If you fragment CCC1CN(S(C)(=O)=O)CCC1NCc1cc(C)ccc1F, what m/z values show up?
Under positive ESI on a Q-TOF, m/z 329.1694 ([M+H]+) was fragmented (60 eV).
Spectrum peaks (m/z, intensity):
**over 30%** 123.061, 77.039, 103.055
**5 to 30%** 112.112, 97.045, 82.065
**up to 5%** 70.065, 110.097, 84.081, 121.045, 68.050, 102.046
Ion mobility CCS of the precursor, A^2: 172.1
